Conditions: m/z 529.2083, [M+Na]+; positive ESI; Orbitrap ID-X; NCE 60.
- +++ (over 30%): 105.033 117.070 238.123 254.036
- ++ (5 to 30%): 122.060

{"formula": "C32H30N2O4", "smiles": "O=C(NC(COC(=O)C(Cc1ccccc1)NC(=O)c1ccccc1)Cc1ccccc1)c1ccccc1", "name": "Asperphenamate"}
